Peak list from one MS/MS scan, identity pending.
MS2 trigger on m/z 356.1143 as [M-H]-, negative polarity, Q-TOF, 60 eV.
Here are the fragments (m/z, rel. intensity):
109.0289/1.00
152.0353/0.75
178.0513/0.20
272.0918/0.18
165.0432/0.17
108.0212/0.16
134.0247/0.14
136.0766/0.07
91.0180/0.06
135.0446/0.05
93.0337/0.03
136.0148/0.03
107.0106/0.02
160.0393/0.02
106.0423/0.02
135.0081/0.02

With [M-H]- as the ion type, we get M = 356.1143 + 1.0073 = 357.1216.
75 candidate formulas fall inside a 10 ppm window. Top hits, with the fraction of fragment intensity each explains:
C19H19NO6 +0.9 ppm, 98%
C12H19N7O4S -1.0 ppm, 99%
C14H20ClN5O4 +3.3 ppm, 99%
C13H20N5O5P +3.8 ppm, 99%
Result: C19H19NO6 (+0.9 ppm, RDBE 11). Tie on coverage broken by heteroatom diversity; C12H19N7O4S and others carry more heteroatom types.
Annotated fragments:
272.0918 C15H14NO4-, loss of C4H4O2
178.0513 C9H8NO3-, loss of C10H10O3
165.0432 C8H7NO3-, loss of C11H11O3
152.0353 C7H6NO3-, loss of C12H12O3
109.0289 C6H5O2-, loss of C13H13NO4
Rough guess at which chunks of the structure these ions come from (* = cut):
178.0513 *NC(=O)c1cccc2c1OCCO2
Structure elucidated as O=C(O)COc1ccc(CCNC(=O)c2cccc3c2OCCO3)cc1; its formula is C19H19NO6.
